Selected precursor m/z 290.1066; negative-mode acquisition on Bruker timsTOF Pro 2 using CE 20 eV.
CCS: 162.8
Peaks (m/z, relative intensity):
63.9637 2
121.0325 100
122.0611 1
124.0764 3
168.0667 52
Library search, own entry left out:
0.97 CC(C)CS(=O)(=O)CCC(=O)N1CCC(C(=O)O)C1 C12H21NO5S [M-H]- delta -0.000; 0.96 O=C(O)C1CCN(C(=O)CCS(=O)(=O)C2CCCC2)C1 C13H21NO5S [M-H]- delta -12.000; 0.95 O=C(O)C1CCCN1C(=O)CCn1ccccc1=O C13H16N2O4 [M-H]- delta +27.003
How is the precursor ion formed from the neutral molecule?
[M-H]-
Neutral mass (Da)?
291.1140
Formula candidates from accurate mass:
C12H21NO5S (-0.6 ppm), C8H15ClFN9 (+5.4 ppm), C8H14F5N5O (+7.0 ppm), C8H17N7O3S (+8.6 ppm), C6H19F2N7S2 (+9.4 ppm); 28 CHNOPSFCl formulas within 10 ppm
Formula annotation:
C12H21NO5S
Identify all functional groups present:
carboxylic acid, amide, sulfone, pyrrolidine
Compound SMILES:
CC(C)CS(=O)(=O)CCC(=O)N1CCCC1C(=O)O
